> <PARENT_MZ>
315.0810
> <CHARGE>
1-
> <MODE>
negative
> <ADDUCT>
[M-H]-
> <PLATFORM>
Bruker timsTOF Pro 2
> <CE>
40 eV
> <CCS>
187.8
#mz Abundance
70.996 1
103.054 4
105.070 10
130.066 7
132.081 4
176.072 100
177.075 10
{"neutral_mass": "316.0882", "formula": "C16H16N2O3S", "rdbe": "10", "smiles": "Cc1nc(CC(=O)N2Cc3ccccc3CC2C(=O)O)cs1"}
